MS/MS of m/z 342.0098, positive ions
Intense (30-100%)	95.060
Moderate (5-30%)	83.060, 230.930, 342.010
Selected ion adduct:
[M+H]+
Chemical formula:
C12H12IN3O
Compound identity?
3-iodo-N-[(1-methyl-1H-pyrazol-4-yl)methyl]benzamide
Top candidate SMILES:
Cn1cc(CNC(=O)c2cccc(I)c2)cn1
MS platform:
Orbitrap ID-X
Collision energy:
30% (normalized)
